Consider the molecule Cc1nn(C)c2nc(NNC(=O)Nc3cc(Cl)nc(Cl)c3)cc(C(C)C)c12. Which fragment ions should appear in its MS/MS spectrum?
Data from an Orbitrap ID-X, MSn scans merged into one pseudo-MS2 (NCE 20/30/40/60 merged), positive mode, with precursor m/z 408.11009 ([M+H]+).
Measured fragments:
246.13537 40 C12H16N5O+
220.15606 76 C11H18N5+
204.13723 28
203.12938 100 C11H15N4+
189.11369 11 C10H13N4+
176.11847 51 C10H14N3+
176.10582 8
161.08231 40 C8H9N4+
160.08708 8
134.07134 39
79.05427 8
